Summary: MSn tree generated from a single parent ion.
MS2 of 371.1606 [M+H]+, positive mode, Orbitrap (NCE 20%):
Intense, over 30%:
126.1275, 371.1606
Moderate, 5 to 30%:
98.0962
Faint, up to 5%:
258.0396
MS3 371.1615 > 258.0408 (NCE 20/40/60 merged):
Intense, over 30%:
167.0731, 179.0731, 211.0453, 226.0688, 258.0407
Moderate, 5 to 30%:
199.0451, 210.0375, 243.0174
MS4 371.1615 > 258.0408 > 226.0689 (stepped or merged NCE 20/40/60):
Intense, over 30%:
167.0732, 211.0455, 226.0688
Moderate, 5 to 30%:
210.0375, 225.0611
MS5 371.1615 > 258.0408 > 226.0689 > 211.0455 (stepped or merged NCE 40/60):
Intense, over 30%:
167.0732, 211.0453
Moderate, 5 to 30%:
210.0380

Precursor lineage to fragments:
C21H27N2S2+ -(C7H15N)-> C14H12NS2+ -(S)-> C14H12NS+ -(CH3)-> C13H9NS+
Question: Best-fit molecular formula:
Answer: C21H26N2S2
Question: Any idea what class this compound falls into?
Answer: Organoheterocyclic compounds > Benzothiazines > Phenothiazines
Question: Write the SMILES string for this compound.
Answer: CSc1ccc2c(c1)N(CCC1CCCCN1C)c1ccccc1S2
